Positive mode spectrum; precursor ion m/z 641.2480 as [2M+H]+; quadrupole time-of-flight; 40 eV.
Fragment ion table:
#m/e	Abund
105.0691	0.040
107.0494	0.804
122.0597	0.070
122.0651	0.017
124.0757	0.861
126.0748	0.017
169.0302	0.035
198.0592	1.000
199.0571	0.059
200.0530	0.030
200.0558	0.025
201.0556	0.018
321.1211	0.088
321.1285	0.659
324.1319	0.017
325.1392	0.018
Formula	C16H20N2O3S
Fragments	198.0592 C9H12NO2S+; 169.0302 C8H9O2S+; 124.0757 C7H10NO+; 122.0597 C7H8NO+; 107.0494 C7H7O+; 105.0691 C8H9+
Smiles	CNS(=O)(=O)c1cccc(C(C)NCc2cccc(O)c2)c1
